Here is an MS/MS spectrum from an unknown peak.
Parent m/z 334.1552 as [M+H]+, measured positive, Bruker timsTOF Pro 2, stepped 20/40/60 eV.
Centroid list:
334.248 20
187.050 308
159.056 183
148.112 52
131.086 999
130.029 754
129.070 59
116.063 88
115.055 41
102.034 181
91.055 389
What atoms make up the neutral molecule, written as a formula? C20H19N3O2. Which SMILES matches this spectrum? c1cc(C#N)ccc1C(=O)NCC(=O)NC1(C)Cc2ccccc2C1.
